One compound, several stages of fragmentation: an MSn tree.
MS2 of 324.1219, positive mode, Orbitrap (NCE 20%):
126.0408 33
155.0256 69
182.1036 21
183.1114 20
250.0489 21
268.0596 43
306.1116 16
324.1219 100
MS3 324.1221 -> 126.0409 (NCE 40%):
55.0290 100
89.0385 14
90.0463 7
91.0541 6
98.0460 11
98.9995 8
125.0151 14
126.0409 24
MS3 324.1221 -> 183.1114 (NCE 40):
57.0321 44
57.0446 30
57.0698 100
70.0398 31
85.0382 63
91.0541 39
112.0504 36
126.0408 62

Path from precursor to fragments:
C14H19ClN5O2+ -(C11H15ClO)-> C3H4N5O+
C14H19ClN5O2+ -(C7H6ClO)-> C7H13N5O+
Which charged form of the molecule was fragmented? [M+H]+. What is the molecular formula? C14H18ClN5O2. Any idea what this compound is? N-(2-butyl-2H-tetrazol-5-yl)-2-(4-chloro-2-methylphenoxy)acetamide. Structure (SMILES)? CCCCn1nnc(NC(=O)COc2ccc(Cl)cc2C)n1.
